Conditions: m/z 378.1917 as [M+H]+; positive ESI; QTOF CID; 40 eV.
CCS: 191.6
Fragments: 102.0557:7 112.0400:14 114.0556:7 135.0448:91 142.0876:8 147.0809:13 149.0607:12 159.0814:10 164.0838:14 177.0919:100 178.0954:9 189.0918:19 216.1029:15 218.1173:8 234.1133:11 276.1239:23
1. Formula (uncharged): C20H27NO6
2. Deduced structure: CC1(C)Cc2cccc(OCC(=O)N(CCC(=O)O)C3CCOCC3)c2O1
3. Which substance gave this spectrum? 3-{2-[(2,2-dimethyl-2,3-dihydro-1-benzofuran-7-yl)oxy]-N-(oxan-4-yl)acetamido}propanoic acid
